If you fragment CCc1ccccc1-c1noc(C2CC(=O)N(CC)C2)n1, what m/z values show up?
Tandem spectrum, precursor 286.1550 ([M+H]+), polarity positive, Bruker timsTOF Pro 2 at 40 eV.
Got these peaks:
84.045 [100](C4H6NO+)  130.065 [68]  147.092 [58](C9H11N2+)  112.076 [54](C6H10NO+)  132.069 [17](C8H8N2+)  84.082 [8](C5H10N+)  148.076 [6]  103.055 [6](C8H7+)  112.040 [5]  94.030 [3](C5H4NO+)
Ion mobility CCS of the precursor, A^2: 175.8
